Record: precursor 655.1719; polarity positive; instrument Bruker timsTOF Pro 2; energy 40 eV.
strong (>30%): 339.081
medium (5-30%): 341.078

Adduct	[2M+Na]+
Formula	C13H20N2O3S2
Fragments	339.081 C13H20N2NaO3S2+
